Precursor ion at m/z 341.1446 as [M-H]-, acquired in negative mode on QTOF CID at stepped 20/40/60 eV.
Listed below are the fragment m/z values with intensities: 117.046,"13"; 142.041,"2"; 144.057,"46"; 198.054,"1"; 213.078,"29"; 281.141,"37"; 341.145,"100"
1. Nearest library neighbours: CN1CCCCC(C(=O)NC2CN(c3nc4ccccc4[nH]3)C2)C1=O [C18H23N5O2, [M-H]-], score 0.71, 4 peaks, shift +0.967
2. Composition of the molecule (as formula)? C18H22N4OS
3. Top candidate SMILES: Nc1c(C(=O)N2CCSC3(CCCCC3)C2)nnc2ccccc12
4. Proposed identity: 3-{1-thia-4-azaspiro[5.5]undecane-4-carbonyl}cinnolin-4-amine
